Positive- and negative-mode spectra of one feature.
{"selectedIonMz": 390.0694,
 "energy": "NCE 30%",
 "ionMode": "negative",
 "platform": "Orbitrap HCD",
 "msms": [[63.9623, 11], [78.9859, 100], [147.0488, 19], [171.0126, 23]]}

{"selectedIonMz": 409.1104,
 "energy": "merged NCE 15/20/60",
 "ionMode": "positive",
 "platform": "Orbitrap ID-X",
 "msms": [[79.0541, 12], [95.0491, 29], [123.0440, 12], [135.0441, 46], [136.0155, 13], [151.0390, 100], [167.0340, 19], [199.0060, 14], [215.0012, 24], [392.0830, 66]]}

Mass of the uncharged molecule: 391.0767 from 390.0694 as [M-H]-, 391.0766 from 409.1104 as [M+NH4]+.
Q: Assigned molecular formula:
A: C15H21NO7S2
Q: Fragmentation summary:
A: from the [M-H]- precursor, 171.0126 C7H7O3S-, 147.0488 C6H11O2S-, 78.9859 CH3O2S-, 63.9623 O2S-
Q: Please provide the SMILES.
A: COc1ccc(S(=O)(=O)N2CCCC(S(C)(=O)=O)CC2)cc1C(=O)O
